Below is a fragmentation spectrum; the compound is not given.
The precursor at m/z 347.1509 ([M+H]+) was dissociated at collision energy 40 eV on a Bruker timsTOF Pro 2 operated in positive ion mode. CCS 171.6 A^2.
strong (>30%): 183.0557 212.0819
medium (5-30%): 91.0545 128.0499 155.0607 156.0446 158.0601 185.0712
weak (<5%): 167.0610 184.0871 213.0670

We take [M+H]+, so the intact neutral weighs 347.1509 - 1.0073 = 346.1436 Da.
Only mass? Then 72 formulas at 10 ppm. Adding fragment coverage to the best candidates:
C17H19FN4O3 -1.4 ppm, 100%
C20H18N4O2 +1.9 ppm, 100%
C10H16F2N10O2 +3.0 ppm, 97%
Fragment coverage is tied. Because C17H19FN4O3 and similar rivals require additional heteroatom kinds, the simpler C20H18N4O2 is chosen (+1.9 ppm; RDBE 14).
Fragment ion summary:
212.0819 C12H10N3O+, loss of C8H9NO
185.0712 C11H9N2O+, loss of C9H10N2O
184.0871 C11H10N3+, loss of C9H9NO2
183.0557 C11H7N2O+, loss of C9H12N2O
155.0607 C10H7N2+, loss of C10H12N2O2
128.0499 C9H6N+, loss of C11H13N3O2
91.0545 C7H7+, loss of C13H12N4O2; benzyl/tropylium
Structural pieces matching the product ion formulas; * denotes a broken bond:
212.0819 *CNC(=O)c1ccccc1-c1cncnc1
185.0712 *C(=O)c1ccccc1-c1cncnc1
183.0557 *C(=O)c1ccccc1-c1cncnc1
155.0607 *c1ccccc1-c1cncnc1
The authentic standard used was N-benzyl-2-{[2-(pyrimidin-5-yl)phenyl]formamido}acetamide, C20H18N4O2, SMILES O=C(CNC(=O)c1ccccc1-c1cncnc1)NCc1ccccc1.
